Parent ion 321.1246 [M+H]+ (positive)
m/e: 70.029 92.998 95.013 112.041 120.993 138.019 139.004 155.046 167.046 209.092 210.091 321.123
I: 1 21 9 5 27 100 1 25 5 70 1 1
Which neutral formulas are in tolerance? C16H17FN2O4 (+0.3 ppm), C10H21N6O2PS (-3.5 ppm), C8H22ClFN6O2S (-7.6 ppm); 58 CHNOPSFCl formulas within 10 ppm. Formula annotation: C16H17FN2O4. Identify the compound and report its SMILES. c1(F)cccc(OC(CC)CNC(=O)c2coc(C(N)=O)c2)c1. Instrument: Bruker timsTOF Pro 2. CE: stepped 20/40/60 eV. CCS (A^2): 247.8.
